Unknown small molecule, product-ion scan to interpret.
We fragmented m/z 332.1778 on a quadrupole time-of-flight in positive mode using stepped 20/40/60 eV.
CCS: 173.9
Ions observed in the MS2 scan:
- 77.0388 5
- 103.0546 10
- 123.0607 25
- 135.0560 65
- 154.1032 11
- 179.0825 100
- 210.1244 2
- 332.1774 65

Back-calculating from [M+H]+, 332.1778 - 1.0073 yields a neutral mass of 331.1705 Da.
Of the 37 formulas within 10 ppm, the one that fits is C18H22FN3O2 (+2.8 ppm, RDBE 9).
With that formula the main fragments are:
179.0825 C9H11N2O2+, loss of C9H12FN
154.1032 C9H13FN+, loss of C9H10N2O2
123.0607 C8H8F+, loss of C10H15N3O2
103.0546 C8H7+, loss of C10H16FN3O2
77.0388 C6H5+, loss of C12H18FN3O2; phenyl
Cleavage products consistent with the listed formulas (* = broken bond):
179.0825 *C(=O)c1n[nH]c2c1CC(C)OC2C
154.1032 *N(C)CCc1ccc(F)cc1
123.0607 *CCc1ccc(F)cc1
103.0546 *CCc1ccc(*)cc1
Final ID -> CC1Cc2c(C(=O)N(C)CCc3ccc(F)cc3)n[nH]c2C(C)O1 | C18H22FN3O2
